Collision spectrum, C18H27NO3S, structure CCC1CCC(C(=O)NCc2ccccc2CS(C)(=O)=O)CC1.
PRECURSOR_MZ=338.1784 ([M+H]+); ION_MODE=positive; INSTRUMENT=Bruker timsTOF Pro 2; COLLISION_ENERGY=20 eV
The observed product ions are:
111.1174 ... 28
119.0499 ... 5
120.0815 ... 2
183.0479 ... 35
200.0748 ... 100
258.1857 ... 7
338.1793 ... 52
CCS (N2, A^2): 183.2
